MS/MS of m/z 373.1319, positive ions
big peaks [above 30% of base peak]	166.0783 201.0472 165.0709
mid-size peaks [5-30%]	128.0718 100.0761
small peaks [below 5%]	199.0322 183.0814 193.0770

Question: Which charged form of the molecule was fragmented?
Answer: [M+H]+
Question: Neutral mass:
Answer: 372.1241
Question: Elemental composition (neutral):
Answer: C20H21ClN2O3
Question: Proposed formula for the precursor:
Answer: C20H22ClN2O3+
Question: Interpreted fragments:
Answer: 201.0472 C13H10Cl+, 166.0783 C13H10+, 165.0709 C13H9+
Question: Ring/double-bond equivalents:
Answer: 11
Question: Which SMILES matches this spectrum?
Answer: OC(=O)C1CCCN1CC(=O)NC(c1ccccc1)c1cccc(Cl)c1
Question: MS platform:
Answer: Bruker timsTOF Pro 2
Question: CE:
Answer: 40 eV
Question: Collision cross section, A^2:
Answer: 195.3
